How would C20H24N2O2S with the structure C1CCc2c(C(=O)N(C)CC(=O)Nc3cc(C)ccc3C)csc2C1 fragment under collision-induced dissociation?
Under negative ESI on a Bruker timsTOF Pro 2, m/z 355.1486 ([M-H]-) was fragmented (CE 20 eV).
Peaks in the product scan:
355.1492:100
234.0601:29
208.0801:71
120.0824:8
CCS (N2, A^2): 191.5
